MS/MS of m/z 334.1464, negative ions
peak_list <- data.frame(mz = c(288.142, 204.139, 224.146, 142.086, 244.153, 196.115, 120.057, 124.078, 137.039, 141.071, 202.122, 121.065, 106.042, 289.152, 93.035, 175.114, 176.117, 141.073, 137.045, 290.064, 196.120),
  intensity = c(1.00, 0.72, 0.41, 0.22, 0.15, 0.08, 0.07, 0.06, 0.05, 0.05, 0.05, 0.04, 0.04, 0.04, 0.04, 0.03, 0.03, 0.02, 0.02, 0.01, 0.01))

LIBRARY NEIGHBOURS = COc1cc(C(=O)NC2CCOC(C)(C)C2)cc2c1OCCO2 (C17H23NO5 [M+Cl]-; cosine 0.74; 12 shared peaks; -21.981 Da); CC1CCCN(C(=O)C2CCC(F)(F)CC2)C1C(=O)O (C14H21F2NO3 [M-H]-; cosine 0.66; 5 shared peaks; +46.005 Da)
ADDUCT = [M+HCOO]-
CANDIDATE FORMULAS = C12H23F4NS (-1.9 ppm), C14H21F2NO3 (-2.6 ppm), C7H18F3N7O2 (+2.7 ppm); 17 CHNOPSFCl formulas within 10 ppm
FORMULA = C14H21F2NO3
FRAGMENTS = 288.142 C14H20F2NO3-; 224.146 C13H19FNO-; 204.139 C13H18NO-
SMILES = O=C(O)CC1CCN(C(=O)C2CCC(F)(F)CC2)CC1
NAME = 2-[1-(4,4-difluorocyclohexanecarbonyl)piperidin-4-yl]acetic acid
INSTRUMENT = Bruker timsTOF Pro 2
COLLISION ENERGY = 40 eV
CCS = 181.4
